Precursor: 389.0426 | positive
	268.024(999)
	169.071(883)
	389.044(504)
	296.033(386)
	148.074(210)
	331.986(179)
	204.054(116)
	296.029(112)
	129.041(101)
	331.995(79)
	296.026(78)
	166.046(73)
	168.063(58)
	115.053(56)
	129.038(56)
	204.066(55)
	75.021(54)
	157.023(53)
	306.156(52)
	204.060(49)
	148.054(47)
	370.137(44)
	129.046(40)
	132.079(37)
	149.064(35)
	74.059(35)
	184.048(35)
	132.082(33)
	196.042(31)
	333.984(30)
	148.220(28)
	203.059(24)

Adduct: [M+H]+
Formula: C15H14F2N2O4S2
Smiles: O=S(=O)(Nc1c(F)cccc1F)c1ccc(S(=O)(=O)NC2CC2)cc1
Name: N1-cyclopropyl-N4-(2,6-difluorophenyl)benzene-1,4-disulfonamide
Instrument: Bruker timsTOF Pro 2
Collision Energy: 20 eV
Ccs: 187.7
